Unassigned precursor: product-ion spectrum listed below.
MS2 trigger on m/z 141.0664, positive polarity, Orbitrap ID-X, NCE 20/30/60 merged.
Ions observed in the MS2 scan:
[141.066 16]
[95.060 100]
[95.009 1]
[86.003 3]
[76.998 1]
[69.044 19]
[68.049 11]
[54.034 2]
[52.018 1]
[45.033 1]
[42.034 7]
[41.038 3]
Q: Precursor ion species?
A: [M+H]+
Q: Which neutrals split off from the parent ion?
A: CH2O2 (formic acid (or H2O + CO)) to 95.060
Q: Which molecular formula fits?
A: C6H8N2O2
Q: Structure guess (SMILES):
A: CC(C(=O)O)n1cccn1
